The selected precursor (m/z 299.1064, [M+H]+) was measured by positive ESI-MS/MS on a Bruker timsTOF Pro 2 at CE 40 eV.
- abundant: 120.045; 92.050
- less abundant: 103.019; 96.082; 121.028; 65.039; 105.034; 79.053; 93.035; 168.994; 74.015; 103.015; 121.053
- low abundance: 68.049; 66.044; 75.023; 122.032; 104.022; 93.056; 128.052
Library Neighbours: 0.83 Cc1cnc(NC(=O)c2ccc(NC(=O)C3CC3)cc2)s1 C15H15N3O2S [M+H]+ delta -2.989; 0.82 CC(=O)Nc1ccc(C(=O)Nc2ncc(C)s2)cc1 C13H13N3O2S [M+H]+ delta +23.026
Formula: C13H18N2O4S
Smiles: CC1CN(S(=O)(=O)c2cccc(C(N)=O)c2)CC1CO
